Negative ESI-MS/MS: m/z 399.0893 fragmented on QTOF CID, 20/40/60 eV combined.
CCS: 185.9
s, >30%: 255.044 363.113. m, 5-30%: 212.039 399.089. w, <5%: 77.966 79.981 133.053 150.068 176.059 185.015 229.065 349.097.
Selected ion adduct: [M+Cl]-
What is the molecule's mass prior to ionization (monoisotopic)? 364.1205
Precursor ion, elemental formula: C16H20ClN4O4S-
Major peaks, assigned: 363.113 C16H19N4O4S-, 255.044 C10H11N2O4S-, 212.039 C9H10NO3S-
What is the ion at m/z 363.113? C16H19N4O4S-
Losses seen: ClH (hydrogen chloride) to 363.113
Based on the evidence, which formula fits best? C16H20N4O4S
Q: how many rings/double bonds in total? 9
Structural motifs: methoxy, sulfonamide, urea, benzene ring, pyridine
Give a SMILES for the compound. COc1ccc(CCNC(=O)NCc2cccnc2)cc1S(N)(=O)=O
Title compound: 3-[2-(4-methoxy-3-sulfamoylphenyl)ethyl]-1-[(pyridin-3-yl)methyl]urea
